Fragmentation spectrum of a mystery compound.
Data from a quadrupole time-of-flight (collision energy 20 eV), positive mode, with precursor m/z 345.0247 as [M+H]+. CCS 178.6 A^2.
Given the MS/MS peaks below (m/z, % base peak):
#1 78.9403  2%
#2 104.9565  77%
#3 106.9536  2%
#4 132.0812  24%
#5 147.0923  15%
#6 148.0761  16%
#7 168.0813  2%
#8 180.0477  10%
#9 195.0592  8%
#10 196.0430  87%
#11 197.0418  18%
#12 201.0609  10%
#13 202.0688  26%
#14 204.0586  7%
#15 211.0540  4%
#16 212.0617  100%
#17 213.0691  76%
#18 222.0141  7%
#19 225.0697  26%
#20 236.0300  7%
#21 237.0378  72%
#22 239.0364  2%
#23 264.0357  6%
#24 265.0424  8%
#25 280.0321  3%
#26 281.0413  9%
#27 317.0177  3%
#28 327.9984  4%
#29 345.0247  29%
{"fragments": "213.0691 C9H13N2O2S+; 212.0617 C9H12N2O2S+; 196.0430 C9H10NO2S+", "formula": "C12H13ClN4O2S2", "groups": "aniline nitrogen, sulfonamide, benzene ring, aryl chloride", "smiles": "CC1Cc2cc(S(N)(=O)=O)ccc2N1Cc1nnsc1Cl"}
